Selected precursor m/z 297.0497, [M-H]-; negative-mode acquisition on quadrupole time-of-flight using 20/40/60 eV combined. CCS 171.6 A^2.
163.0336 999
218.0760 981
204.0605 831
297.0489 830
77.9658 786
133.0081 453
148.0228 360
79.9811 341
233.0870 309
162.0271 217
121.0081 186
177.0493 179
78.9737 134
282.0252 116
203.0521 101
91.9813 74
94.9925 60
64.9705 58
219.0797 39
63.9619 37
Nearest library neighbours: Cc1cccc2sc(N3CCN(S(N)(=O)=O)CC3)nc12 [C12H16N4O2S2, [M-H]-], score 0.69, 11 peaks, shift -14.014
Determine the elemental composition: C11H14N4O2S2
Annotation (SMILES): Cc1cccc2sc(N3CC(NS(N)(=O)=O)C3)nc12
